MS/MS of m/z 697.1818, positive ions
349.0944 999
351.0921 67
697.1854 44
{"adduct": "[2M+H]+", "formula": "C13H15F3N4O2S", "precursor_ion": "C26H31F6N8O4S2+", "instrument": "Bruker timsTOF Pro 2", "collision_energy": "20 eV", "ccs": "252.2"}
